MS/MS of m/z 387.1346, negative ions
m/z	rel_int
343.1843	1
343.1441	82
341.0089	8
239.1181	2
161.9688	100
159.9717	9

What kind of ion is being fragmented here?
[M-H]-
So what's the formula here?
C23H20N2O4
Which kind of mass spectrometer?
Orbitrap ID-X
Collision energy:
NCE 30%
